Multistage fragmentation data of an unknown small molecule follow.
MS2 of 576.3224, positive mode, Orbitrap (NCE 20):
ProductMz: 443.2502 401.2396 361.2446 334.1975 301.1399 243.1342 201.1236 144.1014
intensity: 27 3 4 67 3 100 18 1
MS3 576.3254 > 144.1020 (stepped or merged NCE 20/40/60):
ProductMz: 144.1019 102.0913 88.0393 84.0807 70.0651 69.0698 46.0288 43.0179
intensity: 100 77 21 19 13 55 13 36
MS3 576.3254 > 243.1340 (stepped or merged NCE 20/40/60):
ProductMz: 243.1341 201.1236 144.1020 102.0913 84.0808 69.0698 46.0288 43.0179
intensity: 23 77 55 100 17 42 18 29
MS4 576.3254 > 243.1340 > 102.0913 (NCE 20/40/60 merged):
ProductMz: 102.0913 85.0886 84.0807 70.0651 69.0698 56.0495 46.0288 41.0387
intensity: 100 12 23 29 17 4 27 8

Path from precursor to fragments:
C25H46N5O10+ -(C18H32N4O8)-> C7H14NO2+
C25H46N5O10+ -(C14H27N3O6)-> C11H19N2O4+ -(C6H7NO3)-> C5H12NO+
What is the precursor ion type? [M+H]+. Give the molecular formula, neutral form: C25H45N5O10. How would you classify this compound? Fatty Acyls / Fatty amides. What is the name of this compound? MFO-1. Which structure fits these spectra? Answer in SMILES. CC(=O)N(O)CCCCCNC(=O)CCC(=O)N(O)CCCCCNC(=O)CCC(=O)N(O)CCCCC(=O)O.
